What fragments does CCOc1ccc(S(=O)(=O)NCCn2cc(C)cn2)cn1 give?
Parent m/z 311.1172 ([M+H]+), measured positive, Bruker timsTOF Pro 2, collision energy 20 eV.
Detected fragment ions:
**INTENSE, above 30% of base peak** 311.118,188.049
**MODERATE, 5-30%** 229.065,186.023,124.077,123.080,122.062
**FAINT, below 5%** 283.086,268.076,83.061,201.034,170.027
